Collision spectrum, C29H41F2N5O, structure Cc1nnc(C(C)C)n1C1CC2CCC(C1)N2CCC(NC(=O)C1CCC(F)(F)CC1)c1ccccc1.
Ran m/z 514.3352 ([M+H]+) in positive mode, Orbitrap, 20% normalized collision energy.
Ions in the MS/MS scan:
> 124.1117 3.1,
> 280.1504 18.7,
> 389.2394 100.0,
> 514.3348 15.2
